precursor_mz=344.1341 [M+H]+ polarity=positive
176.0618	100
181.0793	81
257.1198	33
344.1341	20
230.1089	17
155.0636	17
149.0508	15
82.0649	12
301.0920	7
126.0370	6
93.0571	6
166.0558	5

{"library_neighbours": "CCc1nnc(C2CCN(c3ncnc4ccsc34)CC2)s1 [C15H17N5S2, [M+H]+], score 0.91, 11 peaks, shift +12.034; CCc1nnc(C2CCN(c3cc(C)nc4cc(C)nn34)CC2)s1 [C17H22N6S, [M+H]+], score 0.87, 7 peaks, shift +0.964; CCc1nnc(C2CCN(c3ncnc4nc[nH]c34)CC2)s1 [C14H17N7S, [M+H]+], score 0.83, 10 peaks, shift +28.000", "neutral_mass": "343.1267", "formula": "C17H18FN5S", "smiles": "CCc1nnc(C2CCN(c3ncnc4ccc(F)cc34)CC2)s1", "instrument": "Orbitrap ID-X", "collision_energy": "60% (normalized)"}
